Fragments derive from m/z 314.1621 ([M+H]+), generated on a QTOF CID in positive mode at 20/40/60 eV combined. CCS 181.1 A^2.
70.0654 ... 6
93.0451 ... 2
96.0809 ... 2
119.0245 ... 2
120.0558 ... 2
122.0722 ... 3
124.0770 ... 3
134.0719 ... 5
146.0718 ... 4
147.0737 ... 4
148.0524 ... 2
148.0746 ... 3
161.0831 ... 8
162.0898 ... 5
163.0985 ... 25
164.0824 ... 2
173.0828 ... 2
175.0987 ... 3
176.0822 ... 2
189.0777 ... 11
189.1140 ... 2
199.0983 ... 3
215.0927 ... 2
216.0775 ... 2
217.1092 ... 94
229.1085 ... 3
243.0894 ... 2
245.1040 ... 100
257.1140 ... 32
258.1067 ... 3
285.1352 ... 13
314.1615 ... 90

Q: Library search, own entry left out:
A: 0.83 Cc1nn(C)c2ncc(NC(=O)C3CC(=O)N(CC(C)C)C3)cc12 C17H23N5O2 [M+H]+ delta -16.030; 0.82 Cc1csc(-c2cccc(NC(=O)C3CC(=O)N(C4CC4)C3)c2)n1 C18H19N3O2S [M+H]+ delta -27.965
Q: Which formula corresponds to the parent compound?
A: C16H19N5O2
Q: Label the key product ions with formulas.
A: 285.1352 C15H17N4O2+; 245.1040 C12H13N4O2+; 217.1092 C11H13N4O+; 189.0777 C9H9N4O+; 163.0985 C8H11N4+; 161.0831 C8H9N4+; 134.0719 C7H8N3+; 70.0654 C4H8N+
Q: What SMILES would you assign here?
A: Cc1nn(C)c2ncc(NC(=O)C3CC(=O)N(C4CC4)C3)cc12
Q: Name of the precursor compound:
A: 1-cyclopropyl-N-{1,3-dimethyl-1H-pyrazolo[3,4-b]pyridin-5-yl}-5-oxopyrrolidine-3-carboxamide
